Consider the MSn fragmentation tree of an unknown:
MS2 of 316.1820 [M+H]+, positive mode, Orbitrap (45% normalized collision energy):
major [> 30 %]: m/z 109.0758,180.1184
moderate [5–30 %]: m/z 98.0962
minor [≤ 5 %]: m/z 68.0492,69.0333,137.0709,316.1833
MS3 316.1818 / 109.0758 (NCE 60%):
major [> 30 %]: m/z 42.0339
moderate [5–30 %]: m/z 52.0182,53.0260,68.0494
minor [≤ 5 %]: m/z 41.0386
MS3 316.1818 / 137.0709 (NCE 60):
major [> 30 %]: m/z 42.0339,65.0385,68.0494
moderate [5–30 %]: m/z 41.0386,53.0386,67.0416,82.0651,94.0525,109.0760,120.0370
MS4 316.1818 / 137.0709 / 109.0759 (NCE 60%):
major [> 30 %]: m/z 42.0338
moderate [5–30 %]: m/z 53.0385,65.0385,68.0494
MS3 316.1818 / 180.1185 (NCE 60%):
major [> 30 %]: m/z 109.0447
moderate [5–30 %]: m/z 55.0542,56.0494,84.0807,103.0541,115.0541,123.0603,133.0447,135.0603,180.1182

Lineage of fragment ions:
C18H23FN3O+, minus C12H14FNO gives C6H9N2+
C18H23FN3O+, minus C11H14FN gives C7H9N2O+, minus CO gives C6H9N2+
C18H23FN3O+, minus C7H8N2O gives C11H15FN+
1. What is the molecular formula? C18H22FN3O
2. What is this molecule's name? 2-(3,5-dimethyl-1H-pyrazol-4-yl)-1-[4-(2-fluorophenyl)piperidin-1-yl]ethan-1-one
3. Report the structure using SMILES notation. Cc1n[nH]c(C)c1CC(=O)N1CCC(c2ccccc2F)CC1
